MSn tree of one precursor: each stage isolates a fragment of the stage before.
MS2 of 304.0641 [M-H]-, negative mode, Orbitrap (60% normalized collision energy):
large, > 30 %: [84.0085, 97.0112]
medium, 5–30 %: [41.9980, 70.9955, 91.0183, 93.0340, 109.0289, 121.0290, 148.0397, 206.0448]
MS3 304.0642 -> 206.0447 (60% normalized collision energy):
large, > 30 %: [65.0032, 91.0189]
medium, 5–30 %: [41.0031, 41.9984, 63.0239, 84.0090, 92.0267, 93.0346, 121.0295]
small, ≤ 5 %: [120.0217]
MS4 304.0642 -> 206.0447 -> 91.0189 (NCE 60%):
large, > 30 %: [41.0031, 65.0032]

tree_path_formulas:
C15H14NO4S- -(C5H6S)-> C10H8NO4- -(C4H5NO3)-> C6H3O-
What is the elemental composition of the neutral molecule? C15H15NO4S
Proposed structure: c12ccc(C(=O)NCC(O)c3sccc3C)cc1OCO2
